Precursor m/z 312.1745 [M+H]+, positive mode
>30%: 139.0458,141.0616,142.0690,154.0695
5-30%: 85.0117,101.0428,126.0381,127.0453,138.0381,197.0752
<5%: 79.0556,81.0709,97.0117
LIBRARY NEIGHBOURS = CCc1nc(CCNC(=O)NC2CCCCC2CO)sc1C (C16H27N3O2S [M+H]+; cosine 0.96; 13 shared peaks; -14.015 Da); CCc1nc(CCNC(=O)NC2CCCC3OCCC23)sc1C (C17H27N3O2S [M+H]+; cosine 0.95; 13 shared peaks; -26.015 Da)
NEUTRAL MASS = 311.1667
FORMULA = C15H25N3O2S
FRAGMENTS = 197.0752 C9H13N2OS+, 154.0695 C8H12NS+, 142.0690 C7H12NS+, 141.0616 C7H11NS+, 139.0458 C7H9NS+, 138.0381 C7H8NS+, 127.0453 C6H9NS+, 126.0381 C6H8NS+
SMILES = CCc1nc(CCNC(=O)NCC2CCC(O)C2)sc1C
INSTRUMENT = Bruker timsTOF Pro 2
COLLISION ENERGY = 60 eV
CCS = 177.6
